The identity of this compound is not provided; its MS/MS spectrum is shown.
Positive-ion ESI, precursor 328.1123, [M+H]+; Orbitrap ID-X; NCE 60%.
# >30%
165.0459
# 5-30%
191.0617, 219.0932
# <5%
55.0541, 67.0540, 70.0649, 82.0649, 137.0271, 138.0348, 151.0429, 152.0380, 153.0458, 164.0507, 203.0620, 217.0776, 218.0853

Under [M+H]+, neutral M equals 328.1123 - 1.0073 = 327.1050 Da.
Elemental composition C14H18FN3O3S (-0.8 ppm, RDBE 7), picked from 27 formulas within 5 ppm.
My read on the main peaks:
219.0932 C12H12FN2O+, loss of C2H7NO2S
191.0617 C10H8FN2O+, loss of C4H11NO2S
165.0459 C8H6FN2O+, loss of C6H13NO2S
70.0649 C4H8N+, loss of C10H11FN2O3S
67.0540 C5H7+, loss of C9H12FN3O3S
55.0541 C4H7+, loss of C10H12FN3O3S
Explained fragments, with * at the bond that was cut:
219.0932 *C1CCN(c2nc3ccc(F)cc3o2)CC1
The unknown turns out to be N-[1-(6-fluoro-1,3-benzoxazol-2-yl)piperidin-4-yl]-N-methylmethanesulfonamide; its formula is C14H18FN3O3S and its SMILES is CN(C1CCN(c2nc3ccc(F)cc3o2)CC1)S(C)(=O)=O.
